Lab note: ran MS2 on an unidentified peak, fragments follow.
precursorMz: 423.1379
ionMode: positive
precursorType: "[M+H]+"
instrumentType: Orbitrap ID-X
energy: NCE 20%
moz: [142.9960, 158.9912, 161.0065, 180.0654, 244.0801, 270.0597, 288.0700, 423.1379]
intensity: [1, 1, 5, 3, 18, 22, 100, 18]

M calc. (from [M+H]+): 423.1379 - 1.0073 = 422.1306 Da
formula_candidates=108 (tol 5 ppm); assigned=C20H23FN2O5S; error=-1.3 ppm; rdbe=10
Main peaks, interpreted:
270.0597 C12H13FNO3S+, loss of C8H11NO2
244.0801 C11H15FNO2S+, loss of C9H9NO3
161.0065 C6H6FO2S+, loss of C14H18N2O3
Annotated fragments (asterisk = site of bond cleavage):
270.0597 *C(=O)N1CCC(S(=O)(=O)c2ccc(F)cc2)CC1
244.0801 *N1CCC(S(=O)(=O)c2ccc(F)cc2)CC1
161.0065 *S(=O)(=O)c1ccc(F)cc1
Answer: C20H23FN2O5S, COc1cccc(NC(=O)N2CCC(S(=O)(=O)c3ccc(F)cc3)CC2)c1OC
